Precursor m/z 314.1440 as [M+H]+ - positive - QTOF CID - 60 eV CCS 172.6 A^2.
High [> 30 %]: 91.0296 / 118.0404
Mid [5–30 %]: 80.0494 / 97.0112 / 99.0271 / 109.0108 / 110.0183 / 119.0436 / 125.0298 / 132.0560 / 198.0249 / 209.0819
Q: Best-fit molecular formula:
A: C16H19N5S
Q: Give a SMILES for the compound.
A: N#Cc1ccc(NCC(c2cccs2)N2CCCC2)nc1N
Q: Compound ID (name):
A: 2-amino-6-{[2-(pyrrolidin-1-yl)-2-(thiophen-2-yl)ethyl]amino}pyridine-3-carbonitrile
